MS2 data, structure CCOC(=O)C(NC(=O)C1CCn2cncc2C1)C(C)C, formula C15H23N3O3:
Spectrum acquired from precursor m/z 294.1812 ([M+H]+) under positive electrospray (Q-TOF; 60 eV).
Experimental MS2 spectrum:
**above 30% of base peak** 94.066 [C6H8N+] / 121.076 [C7H9N2+]
**5-30%** 77.039 [C6H5+] / 81.045 [C4H5N2+] / 104.050 [C7H6N+] / 119.061 [C7H7N2+] / 149.071 [C8H9N2O+] / 220.145 [C12H18N3O+]
